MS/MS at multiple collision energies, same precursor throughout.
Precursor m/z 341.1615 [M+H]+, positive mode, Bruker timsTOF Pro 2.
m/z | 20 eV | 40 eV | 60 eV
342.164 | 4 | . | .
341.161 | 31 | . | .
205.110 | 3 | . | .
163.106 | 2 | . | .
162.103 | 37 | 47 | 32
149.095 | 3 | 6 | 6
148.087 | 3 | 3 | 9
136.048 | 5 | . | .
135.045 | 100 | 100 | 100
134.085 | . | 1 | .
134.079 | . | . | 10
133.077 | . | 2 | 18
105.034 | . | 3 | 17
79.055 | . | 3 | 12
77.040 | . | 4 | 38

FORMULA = C18H20N4O3
SMILES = Cc1ncc2c(n1)CN(CC(=O)NCc1ccc3c(c1)OCO3)CC2
